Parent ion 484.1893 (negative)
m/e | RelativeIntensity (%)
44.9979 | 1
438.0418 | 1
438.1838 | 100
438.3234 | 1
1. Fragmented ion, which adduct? [M+HCOO]-
2. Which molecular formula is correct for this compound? C24H26FN3O4
3. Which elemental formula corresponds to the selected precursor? C25H27FN3O6-
4. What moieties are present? amide, urea, benzene ring, aryl fluoride
5. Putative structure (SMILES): CC1c2cc3c(cc2C2(CCCC2)CN1C(=O)Nc1ccc(F)c(C(N)=O)c1)OCCO3
6. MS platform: Orbitrap ID-X
7. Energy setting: 15% (normalized)
